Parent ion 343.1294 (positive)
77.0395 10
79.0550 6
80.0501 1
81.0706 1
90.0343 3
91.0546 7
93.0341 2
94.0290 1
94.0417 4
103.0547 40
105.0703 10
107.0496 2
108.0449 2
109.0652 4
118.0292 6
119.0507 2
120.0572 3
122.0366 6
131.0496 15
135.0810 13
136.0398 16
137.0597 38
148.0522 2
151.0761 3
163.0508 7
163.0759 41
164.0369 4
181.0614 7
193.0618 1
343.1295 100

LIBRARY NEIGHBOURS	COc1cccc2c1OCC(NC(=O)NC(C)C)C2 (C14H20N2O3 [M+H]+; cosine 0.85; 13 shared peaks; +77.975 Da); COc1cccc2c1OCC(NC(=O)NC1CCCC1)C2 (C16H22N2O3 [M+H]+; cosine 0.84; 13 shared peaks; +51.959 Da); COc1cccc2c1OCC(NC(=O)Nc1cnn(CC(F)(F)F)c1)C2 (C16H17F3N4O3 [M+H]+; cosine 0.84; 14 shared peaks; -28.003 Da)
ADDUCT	[M+H]+
CANDIDATE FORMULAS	C11H18N8O3S (-0.4 ppm), C14H14F4N6 (+1.5 ppm), C18H18N2O5 (+1.6 ppm), C14H19F5N2S (+9.4 ppm); 76 CHNOPSFCl formulas within 10 ppm
FORMULA	C18H18N2O5
SMILES	COc1cccc2c1OCC(NC(=O)c1ccc(C(=O)O)c(C)n1)C2
INSTRUMENT	Bruker timsTOF Pro 2
COLLISION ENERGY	20/40/60 eV combined
CCS	187.4
